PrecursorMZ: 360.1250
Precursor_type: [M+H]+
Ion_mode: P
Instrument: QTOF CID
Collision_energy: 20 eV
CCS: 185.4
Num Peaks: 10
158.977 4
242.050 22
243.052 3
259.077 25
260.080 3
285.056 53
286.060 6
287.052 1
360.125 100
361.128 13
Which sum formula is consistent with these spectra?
C16H23Cl2N3O2
Give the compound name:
1-{1-[(3,4-dichlorophenyl)methyl]piperidin-4-yl}-3-(1-hydroxypropan-2-yl)urea
Structure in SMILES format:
CC(CO)NC(=O)NC1CCN(Cc2ccc(Cl)c(Cl)c2)CC1
